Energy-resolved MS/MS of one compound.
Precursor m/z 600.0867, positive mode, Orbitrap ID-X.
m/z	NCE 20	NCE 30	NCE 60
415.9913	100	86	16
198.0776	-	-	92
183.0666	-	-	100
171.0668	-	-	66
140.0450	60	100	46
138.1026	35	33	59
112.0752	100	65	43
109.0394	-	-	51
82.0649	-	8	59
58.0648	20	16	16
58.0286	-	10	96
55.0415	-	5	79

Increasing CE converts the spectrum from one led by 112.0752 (C6H10NO+) to one led by 183.0666 (C10H7N4+).
Q: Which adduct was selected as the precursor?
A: [M]+
Q: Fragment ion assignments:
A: 198.0776 C10H8N5+, 183.0666 C10H7N4+, 171.0668 C9H7N4+, 138.1026 C7H12N3+, 112.0752 C6H10NO+, 109.0394 C5H5N2O+, 82.0649 C5H8N+, 58.0648 C3H8N+
Q: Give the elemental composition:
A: C24H24BrClN9O3+
Q: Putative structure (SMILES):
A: Cn1cnc([N+](=O)[O-])c1C[N+](C)(C)CC=CC(=O)Nc1cc2c(Nc3ccc(Cl)c(Br)c3)ncnc2cn1
Q: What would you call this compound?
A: Tarloxotinib
